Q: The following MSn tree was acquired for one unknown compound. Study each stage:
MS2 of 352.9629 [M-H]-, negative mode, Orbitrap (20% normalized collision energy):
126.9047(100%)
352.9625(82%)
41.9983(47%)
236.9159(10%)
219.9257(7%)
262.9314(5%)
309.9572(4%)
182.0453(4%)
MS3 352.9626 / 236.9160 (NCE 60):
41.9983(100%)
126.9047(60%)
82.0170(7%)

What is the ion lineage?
C9H10IN2O5-, minus C5H8O3 gives C4H2IN2O2-
formula	C9H11IN2O5
smiles	O=c1[nH]c(=O)n(C2CC(O)C(CO)O2)cc1I
name	idoxuridine
